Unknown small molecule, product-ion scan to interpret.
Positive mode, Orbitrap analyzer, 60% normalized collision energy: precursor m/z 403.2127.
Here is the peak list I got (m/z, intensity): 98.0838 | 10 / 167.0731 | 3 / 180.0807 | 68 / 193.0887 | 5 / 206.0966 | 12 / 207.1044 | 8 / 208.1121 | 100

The [M+H]+ assignment implies a neutral mass of 403.2127 - 1.0073 = 402.2054 Da.
Taking C24H26N4O2 from the 48 candidates at 5 ppm (-0.4 ppm error, RDBE 14).
Subformula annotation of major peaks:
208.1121 C15H14N+, loss of C9H13N3O2
207.1044 C15H13N+, loss of C9H14N3O2
206.0966 C15H12N+, loss of C9H15N3O2
193.0887 C14H11N+, loss of C10H16N3O2
180.0807 C13H10N+, loss of C11H17N3O2
Fragment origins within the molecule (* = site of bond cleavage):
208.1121 *C(c1cccnc1)c1ccc2c(c1)CCC2
207.1044 *C(c1cccnc1)c1ccc2c(c1)CCC2
206.0966 *C(c1cccnc1)c1ccc2c(c1)CCC2
Spectrum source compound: CCN(C(=O)c1cc2n(n1)CCCO2)C(c1cccnc1)c1ccc2c(c1)CCC2, C24H26N4O2.
